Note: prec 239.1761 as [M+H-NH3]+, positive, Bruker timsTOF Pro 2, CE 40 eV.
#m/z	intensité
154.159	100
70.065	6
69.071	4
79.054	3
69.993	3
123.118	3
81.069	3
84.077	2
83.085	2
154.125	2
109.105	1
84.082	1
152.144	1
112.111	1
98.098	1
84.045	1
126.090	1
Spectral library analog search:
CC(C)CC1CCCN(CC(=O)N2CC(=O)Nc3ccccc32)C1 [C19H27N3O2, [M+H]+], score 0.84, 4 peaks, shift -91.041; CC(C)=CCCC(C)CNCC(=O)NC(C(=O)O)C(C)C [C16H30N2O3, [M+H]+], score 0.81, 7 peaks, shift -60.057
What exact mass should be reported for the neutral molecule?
255.1947
Formula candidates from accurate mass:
C13H25N3O2 (+2.7 ppm)
Which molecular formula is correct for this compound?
C13H25N3O2
Best-matching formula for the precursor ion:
C13H23N2O2+
Which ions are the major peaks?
154.159 C10H20N+, 79.054 C6H7+, 70.065 C4H8N+, 69.071 C5H9+
Predicted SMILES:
CCCC1CCCN(CCC(=O)NC(N)=O)CC1
